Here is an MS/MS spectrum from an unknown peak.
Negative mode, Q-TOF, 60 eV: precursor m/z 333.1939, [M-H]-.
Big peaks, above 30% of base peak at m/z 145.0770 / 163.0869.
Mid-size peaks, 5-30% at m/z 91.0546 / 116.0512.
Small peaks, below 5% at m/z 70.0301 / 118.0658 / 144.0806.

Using [M-H]-, the arithmetic 333.1939 + 1.0073 gives 334.2012 Da for M.
Mass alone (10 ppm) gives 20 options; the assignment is C17H26N4O3, error +2.1 ppm, RDBE 7.
So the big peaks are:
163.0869 C9H11N2O-, loss of C8H14N2O2
145.0770 C9H9N2-, loss of C8H16N2O3
116.0512 C8H6N-, loss of C9H19N3O3
91.0546 C7H7-, loss of C10H18N4O3
Fragments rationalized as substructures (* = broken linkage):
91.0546 *c1cccc(C)c1
The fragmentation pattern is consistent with Cc1cccc(N(CCC(N)=O)CC(=O)NC(=O)NC(C)(C)C)c1, formula C17H26N4O3.
